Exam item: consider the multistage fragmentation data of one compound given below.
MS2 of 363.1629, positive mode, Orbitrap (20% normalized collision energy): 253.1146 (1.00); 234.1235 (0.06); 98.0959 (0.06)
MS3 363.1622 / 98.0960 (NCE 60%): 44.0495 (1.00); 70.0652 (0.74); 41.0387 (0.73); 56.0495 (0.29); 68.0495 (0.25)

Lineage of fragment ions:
C18H21F2N4O2+, minus C12H9F2N3O2 gives C6H12N+
adduct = [M+H]+
formula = C18H20F2N4O2
smiles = Cc1cnc(OCC2CCCN(C(=O)Nc3c(F)cccc3F)C2)nc1
name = N-(2,6-Difluorophenyl)-3-[(5-methylpyrimidin-2-yl)oxymethyl]piperidine-1-carboxamide
